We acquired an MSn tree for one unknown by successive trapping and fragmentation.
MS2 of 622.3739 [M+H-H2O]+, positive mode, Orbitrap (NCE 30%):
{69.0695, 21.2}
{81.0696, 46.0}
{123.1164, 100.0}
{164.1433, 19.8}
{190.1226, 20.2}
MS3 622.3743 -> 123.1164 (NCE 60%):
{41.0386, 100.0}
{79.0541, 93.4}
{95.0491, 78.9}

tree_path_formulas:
C37H52NO7+ -(C28H37NO7)-> C9H15+
Q: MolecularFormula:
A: C37H53NO8
Q: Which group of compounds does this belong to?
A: Macrolides and analogues / Milbemycins
Q: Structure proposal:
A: CON=C1CC2(CC3CC(CC=C(C)CC(C)C=CC=C4COC5C(O)C(C)=CC(C(=O)O3)C45O)O2)OC(C(C)=CC(C)C)C1C
Q: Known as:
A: Moxidectin
